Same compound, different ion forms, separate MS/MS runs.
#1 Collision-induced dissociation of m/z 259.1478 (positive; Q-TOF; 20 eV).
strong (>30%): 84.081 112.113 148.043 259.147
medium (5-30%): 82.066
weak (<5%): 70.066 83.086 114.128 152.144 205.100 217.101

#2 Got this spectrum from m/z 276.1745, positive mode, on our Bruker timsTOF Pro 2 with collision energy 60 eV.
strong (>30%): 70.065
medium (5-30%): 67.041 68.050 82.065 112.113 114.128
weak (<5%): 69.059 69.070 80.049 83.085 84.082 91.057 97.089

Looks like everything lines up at 275.1671 from 259.1478 as [M+H-NH3]+, 275.1672 from 276.1745 as [M+H]+ neutral.
1. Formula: C12H25N3O2S
2. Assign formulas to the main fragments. from the [M+H-NH3]+ precursor, 205.100 C8H17N2O2S+, 148.043 C5H10NO2S+, 112.113 C7H14N+, 84.081 C5H10N+, 82.066 C5H8N+
3. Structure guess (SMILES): CCC1CCN(S(=O)(=O)N(C)C2CC(N)C2)CC1
